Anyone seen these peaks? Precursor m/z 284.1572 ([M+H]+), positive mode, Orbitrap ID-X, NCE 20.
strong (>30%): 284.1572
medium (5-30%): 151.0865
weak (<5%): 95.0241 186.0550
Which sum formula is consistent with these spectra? C14H19F2N3O
Report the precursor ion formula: C14H20F2N3O+
Predicted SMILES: CC(C)Cn1cc(C(=O)N2CC3(C2)CC(F)(F)C3)cn1
